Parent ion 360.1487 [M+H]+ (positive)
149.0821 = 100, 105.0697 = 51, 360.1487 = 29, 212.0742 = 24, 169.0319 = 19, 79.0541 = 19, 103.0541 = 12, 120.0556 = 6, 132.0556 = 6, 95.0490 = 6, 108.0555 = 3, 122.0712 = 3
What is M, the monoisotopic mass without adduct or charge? 359.1416. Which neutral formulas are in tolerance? C17H21N5O2S (-0.5 ppm), C11H24Cl2FN7O (+3.0 ppm), C12H21F4N5OS (+3.1 ppm), C11H27Cl2N7S (-3.2 ppm), C19H22ClN3O2 (+3.8 ppm); 31 CHNOPSFCl formulas within 5 ppm. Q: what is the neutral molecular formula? C17H21N5O2S. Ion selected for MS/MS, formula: C17H22N5O2S+. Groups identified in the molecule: sulfonamide, benzene ring, pyrazole. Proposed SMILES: Cc1cc2c(NC(C)c3cccc(S(=O)(=O)N(C)C)c3)nccn2n1. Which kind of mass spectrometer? Orbitrap ID-X. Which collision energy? stepped or merged NCE 20/30/60.
